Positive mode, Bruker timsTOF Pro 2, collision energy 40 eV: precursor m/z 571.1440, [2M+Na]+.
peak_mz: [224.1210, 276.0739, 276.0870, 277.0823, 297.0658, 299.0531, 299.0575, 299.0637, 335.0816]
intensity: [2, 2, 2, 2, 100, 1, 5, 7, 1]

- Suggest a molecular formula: C14H14N2O2S
